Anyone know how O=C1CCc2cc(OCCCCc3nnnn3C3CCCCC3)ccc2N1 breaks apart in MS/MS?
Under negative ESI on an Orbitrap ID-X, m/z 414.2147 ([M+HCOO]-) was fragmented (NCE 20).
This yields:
44.998	999
244.022	70
246.019	37
368.208	193 = C20H26N5O2-
378.062	80
